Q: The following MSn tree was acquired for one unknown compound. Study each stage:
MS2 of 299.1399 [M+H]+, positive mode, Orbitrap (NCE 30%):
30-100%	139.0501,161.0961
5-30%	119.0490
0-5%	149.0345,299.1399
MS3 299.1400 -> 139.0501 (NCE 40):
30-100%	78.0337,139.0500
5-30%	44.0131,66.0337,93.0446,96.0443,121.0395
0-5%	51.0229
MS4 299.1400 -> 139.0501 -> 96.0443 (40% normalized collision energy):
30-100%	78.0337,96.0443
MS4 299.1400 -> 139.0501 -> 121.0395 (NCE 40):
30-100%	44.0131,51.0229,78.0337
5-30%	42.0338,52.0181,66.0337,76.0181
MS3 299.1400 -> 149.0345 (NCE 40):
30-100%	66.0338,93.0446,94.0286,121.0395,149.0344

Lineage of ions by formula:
C17H19N2O3+ -(C11H12O)-> C6H7N2O2+ -(CHNO)-> C5H6NO+
C17H19N2O3+ -(C11H12O)-> C6H7N2O2+ -(H2O)-> C6H5N2O+
C17H19N2O3+ -(C10H14O)-> C7H5N2O2+
Formula	C17H18N2O3
Smiles	CC1(C)CC(NC(=O)c2cc[nH]c(=O)c2)c2ccccc2O1
